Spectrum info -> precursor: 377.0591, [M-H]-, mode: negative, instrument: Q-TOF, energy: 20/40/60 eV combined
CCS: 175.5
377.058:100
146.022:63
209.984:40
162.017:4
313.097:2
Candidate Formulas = C14H15N6O3PS (-0.1 ppm), C15H14F4N2O3S (+0.7 ppm), C23H13F3S (-7.0 ppm); 182 CHNOPSFCl formulas within 10 ppm
Formula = C15H14F4N2O3S
Precursor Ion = C15H13F4N2O3S-
Rdbe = 8
Smiles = COCC(NS(=O)(=O)c1ccc(C(F)(F)F)nc1)c1ccc(F)cc1
